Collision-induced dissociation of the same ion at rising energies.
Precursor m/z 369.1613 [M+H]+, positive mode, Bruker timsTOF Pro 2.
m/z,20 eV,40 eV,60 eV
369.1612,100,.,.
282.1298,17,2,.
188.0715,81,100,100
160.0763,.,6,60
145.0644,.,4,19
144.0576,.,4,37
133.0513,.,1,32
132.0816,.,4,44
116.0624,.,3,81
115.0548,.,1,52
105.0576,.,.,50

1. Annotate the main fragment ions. 282.1298 C18H17FNO+, 145.0644 C10H9O+, 133.0513 C8H7NO+, 116.0624 C9H8+, 115.0548 C9H7+, 105.0576 C7H7N+
2. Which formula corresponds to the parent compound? C21H21FN2O3
3. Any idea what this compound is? 7-[2-(4-fluorophenyl)morpholine-4-carbonyl]-2,3,4,5-tetrahydro-1H-1-benzazepin-2-one
4. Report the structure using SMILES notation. O=C1CCCc2cc(C(=O)N3CCOC(c4ccc(F)cc4)C3)ccc2N1
